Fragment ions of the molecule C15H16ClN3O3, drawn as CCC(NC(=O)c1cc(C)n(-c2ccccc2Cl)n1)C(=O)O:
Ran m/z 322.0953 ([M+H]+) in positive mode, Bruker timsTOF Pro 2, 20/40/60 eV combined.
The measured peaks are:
123.0005=2.0
128.0504=2.0
129.0576=2.7
150.0116=4.0
155.0613=18.4
156.0687=10.1 = C10H8N2+
176.0146=3.5
219.0328=100.0 = C11H8ClN2O+
237.0435=5.7
276.0903=15.5 = C14H15ClN3O+
322.0958=2.9 = C15H17ClN3O3+
CCS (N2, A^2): 175.8
